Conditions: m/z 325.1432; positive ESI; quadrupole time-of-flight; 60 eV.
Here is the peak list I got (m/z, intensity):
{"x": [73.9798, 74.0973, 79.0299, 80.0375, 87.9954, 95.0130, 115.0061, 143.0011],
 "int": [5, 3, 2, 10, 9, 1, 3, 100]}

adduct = [M+H]+
neutral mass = 324.1353
precursor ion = C15H22ClN4O2+
fragments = 143.0011 C5H4ClN2O+; 115.0061 C4H4ClN2+; 80.0375 C4H4N2+
formula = C15H21ClN4O2
smiles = CCN(CC)C(CNC(=O)c1c(Cl)cnn1C)c1ccco1
